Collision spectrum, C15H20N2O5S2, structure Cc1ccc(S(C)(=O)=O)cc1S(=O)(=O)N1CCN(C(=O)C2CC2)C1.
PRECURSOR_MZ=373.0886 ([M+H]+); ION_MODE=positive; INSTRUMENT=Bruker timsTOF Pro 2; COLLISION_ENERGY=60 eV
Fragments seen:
strong (>30%): 69.0351 107.0496 169.0321
medium (5-30%): 77.0393 79.0553 112.0769
weak (<5%): 90.0454 90.0483 93.0330 134.0194 197.0382 197.0426
Ion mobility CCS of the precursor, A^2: 173.2
